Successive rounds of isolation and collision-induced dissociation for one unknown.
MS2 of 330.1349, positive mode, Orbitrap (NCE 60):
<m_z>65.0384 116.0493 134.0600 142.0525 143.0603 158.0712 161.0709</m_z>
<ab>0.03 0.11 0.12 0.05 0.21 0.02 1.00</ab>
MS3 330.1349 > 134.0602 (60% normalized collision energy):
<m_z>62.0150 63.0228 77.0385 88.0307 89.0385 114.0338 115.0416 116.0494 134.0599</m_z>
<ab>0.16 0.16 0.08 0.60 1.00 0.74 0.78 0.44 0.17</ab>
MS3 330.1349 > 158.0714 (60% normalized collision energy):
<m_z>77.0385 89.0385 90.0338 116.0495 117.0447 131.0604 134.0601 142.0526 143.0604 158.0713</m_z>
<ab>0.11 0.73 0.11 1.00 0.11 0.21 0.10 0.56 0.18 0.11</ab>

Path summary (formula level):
C19H16N5O+ -(C10H8N2O)-> C9H8N3+
- Which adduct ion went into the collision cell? [M+H]+
- Best-fit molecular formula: C19H15N5O
- SMILES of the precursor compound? C1Cn2c(nc3ccccc32)N1C(=O)c1cc(-n2cccc2)ccn1
